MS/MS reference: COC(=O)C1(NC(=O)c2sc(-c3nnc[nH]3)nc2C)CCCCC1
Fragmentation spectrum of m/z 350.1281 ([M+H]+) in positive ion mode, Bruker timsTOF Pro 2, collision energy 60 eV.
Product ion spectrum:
# s >30%
193.018; 167.039; 112.022; 111.997; 95.036; 70.995
# m 5-30%
165.023; 139.033; 125.017; 114.018; 98.097; 85.011; 81.070; 73.011; 72.003; 68.050
Collision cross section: 186.8
